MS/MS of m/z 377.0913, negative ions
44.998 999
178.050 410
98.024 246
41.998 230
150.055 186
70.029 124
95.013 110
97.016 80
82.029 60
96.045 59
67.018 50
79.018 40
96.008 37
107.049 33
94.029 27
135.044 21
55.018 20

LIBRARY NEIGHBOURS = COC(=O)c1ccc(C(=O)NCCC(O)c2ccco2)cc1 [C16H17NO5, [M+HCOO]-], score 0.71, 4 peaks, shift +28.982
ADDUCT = [M+HCOO]-
FORMULA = C17H17ClN2O3
FRAGMENTS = 41.998 CNO-
SMILES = Cc1ccc(N2CC(C(=O)NCc3ccco3)CC2=O)cc1Cl
INSTRUMENT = Orbitrap ID-X
COLLISION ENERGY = NCE 60%
